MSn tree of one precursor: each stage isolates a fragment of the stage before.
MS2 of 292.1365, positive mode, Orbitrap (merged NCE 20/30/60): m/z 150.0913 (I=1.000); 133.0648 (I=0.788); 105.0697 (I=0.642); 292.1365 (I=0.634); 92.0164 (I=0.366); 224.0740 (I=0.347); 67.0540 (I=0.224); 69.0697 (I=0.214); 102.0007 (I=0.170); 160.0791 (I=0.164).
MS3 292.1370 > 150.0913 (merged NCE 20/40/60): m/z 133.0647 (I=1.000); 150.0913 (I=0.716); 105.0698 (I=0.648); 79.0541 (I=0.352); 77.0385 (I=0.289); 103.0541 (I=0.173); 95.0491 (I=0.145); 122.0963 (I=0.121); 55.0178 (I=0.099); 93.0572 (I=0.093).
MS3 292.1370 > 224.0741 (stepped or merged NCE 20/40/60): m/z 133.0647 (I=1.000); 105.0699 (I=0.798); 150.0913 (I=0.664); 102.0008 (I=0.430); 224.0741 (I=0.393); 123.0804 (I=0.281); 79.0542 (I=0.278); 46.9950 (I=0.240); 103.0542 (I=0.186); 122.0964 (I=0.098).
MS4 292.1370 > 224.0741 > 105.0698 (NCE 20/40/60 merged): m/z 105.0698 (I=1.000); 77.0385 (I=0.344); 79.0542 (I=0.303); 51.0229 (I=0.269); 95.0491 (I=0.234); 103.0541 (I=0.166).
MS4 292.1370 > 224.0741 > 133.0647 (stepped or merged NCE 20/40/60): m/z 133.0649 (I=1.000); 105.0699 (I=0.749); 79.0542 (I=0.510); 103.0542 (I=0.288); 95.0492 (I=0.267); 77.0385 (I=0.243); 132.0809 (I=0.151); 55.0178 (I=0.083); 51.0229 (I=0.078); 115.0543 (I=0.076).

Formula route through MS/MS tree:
C16H22NO2S+ -(C7H10OS)-> C9H12NO+
C16H22NO2S+ -(C5H8)-> C11H14NO2S+ -(C3H5NO2S)-> C8H9+
C16H22NO2S+ -(C5H8)-> C11H14NO2S+ -(C2H5NOS)-> C9H9O+
Q: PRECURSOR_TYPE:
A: [M+H-H2O]+
Q: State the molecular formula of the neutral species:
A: C16H23NO3S
Q: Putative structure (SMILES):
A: O=C(CSC1CCCC1)NCC1(O)CCCc2occc21
